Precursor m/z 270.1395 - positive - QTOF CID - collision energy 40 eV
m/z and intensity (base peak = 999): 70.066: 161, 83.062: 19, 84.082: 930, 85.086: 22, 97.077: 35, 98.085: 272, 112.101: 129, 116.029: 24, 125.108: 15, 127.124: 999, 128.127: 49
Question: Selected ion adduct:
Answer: [M+H]+
Question: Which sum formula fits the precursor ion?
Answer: C11H20N5OS+
Question: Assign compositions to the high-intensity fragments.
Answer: 127.124 C7H15N2+, 98.085 C5H10N2+, 84.082 C5H10N+
Question: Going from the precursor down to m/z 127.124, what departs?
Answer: C4H5N3OS
Question: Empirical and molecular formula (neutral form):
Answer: C11H19N5OS
Question: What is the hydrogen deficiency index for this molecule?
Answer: 5
Question: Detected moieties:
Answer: amide, tertiary amine, piperazine
Question: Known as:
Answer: 2-(4-ethylpiperazin-1-yl)-N-(5-methyl-1,3,4-thiadiazol-2-yl)acetamide
Question: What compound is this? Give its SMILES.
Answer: n1nc(C)sc1NC(=O)CN1CCN(CC)CC1
